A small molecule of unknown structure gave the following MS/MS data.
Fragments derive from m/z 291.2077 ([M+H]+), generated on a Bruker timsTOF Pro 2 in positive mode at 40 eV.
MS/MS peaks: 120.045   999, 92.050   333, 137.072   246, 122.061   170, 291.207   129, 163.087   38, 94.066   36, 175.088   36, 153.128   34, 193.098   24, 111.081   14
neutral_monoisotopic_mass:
290.1994
Which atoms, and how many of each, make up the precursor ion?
C17H27N2O2+
List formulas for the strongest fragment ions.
175.088 C10H11N2O+, 163.087 C9H11N2O+, 153.128 C10H17O+, 137.072 C7H9N2O+, 122.061 C7H8NO+, 120.045 C7H6NO+, 94.066 C6H8N+, 92.050 C6H6N+
m/z 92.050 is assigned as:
C6H6N+
m/z 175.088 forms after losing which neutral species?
C7H16O
Identify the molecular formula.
C17H26N2O2
IHD?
6
Functional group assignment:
amide; pyridine
Output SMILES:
CCC(CC)C1CC(NC(=O)c2cccnc2C)CCO1
